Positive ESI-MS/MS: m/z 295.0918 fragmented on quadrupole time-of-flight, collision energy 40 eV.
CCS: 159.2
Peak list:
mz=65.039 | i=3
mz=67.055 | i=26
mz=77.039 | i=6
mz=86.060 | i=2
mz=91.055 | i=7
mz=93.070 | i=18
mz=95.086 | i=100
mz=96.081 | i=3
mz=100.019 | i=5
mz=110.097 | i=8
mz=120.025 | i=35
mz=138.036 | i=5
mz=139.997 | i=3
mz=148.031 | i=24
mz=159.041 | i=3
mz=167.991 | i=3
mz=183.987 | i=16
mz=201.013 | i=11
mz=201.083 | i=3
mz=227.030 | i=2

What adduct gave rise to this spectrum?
[M+H-H2O]+
Which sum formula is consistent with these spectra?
C14H17FN2O3S
Detected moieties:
alcohol; nitrile; sulfonamide; benzene ring; aryl fluoride
Proposed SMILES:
CC1(CO)CCCC1NS(=O)(=O)c1cccc(F)c1C#N
Name:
2-cyano-3-fluoro-N-[2-(hydroxymethyl)-2-methylcyclopentyl]benzene-1-sulfonamide
